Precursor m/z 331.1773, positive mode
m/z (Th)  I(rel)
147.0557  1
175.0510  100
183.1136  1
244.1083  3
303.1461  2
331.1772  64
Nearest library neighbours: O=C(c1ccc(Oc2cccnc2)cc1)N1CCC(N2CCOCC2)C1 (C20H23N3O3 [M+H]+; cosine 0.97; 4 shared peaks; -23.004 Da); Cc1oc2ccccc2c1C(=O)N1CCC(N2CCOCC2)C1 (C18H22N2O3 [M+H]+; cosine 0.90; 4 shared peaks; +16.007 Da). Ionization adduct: [M+H]+. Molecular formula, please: C17H22N4O3. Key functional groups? amide; tertiary amine; morpholine; pyrrolidine; furan; pyrazole. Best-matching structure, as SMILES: Cn1cc(C(=O)N2CCC(N3CCOCC3)C2)c(-c2ccoc2)n1. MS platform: Bruker timsTOF Pro 2. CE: 20 eV. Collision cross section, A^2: 173.8.
